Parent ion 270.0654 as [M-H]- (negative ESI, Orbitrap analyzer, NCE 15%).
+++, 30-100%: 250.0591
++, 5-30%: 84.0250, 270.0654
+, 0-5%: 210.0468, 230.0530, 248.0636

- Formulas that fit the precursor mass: C8H17NO7S (+0.4 ppm), C9H16ClF2N3S (+1.9 ppm), C12H9F4N3 (-2.2 ppm), C9H10FN5O4 (+3.7 ppm), C7H12F3N5OS (+4.5 ppm); 14 CHNOPSFCl formulas within 5 ppm
- Formula: C12H9F4N3
- Neutral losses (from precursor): FH (hydrogen fluoride) to 250.0591
- Top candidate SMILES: Fc1ccc2ncnc(NC3CC3C(F)(F)F)c2c1
